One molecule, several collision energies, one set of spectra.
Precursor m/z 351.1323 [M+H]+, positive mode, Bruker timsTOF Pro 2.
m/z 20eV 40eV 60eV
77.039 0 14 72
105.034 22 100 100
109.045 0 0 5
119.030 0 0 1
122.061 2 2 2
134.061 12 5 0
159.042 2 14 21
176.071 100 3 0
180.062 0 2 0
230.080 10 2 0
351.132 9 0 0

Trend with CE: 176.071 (C10H10NO2+) dominant early, 105.034 (C7H5O+) dominant late.
{"fragments": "176.071 C10H10NO2+, 159.042 C8H6F3+, 134.061 C8H8NO+, 105.034 C7H5O+, 77.039 C6H5+", "formula": "C18H17F3N2O2", "smiles": "c1c(CNC(=O)CCNC(=O)c2ccccc2)cccc1C(F)(F)F", "name": "3-(phenylformamido)-N-{[3-(trifluoromethyl)phenyl]methyl}propanamide"}
